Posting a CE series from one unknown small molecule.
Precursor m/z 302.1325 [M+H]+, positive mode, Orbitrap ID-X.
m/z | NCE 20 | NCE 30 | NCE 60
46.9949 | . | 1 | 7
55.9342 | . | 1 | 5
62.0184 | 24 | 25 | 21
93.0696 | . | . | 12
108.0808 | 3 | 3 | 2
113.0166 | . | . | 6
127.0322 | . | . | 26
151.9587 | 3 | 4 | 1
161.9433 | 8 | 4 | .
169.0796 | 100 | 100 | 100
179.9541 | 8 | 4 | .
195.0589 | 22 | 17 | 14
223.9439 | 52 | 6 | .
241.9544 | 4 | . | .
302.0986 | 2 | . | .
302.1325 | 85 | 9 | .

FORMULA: C16H19N3OS
SMILES: Cc1ccc(NC(=O)Nc2nc3c(s2)CC(C)CC3)cc1
